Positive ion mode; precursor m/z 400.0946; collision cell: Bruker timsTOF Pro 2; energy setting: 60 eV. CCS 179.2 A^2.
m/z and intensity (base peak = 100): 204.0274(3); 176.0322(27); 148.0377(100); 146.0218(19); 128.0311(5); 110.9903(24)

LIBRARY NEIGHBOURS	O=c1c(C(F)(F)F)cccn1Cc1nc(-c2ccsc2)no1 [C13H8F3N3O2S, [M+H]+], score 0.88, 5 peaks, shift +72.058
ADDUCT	[M+H]+
NEUTRAL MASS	399.0864
FORMULA	C17H16F3N3O3S
PRECURSOR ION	C17H17F3N3O3S+
SMILES	O=C(Cn1cc(C(F)(F)F)ccc1=O)N1CCN(C(=O)c2cccs2)CC1
NAME	1-{2-oxo-2-[4-(thiophene-2-carbonyl)piperazin-1-yl]ethyl}-5-(trifluoromethyl)-1,2-dihydropyridin-2-one
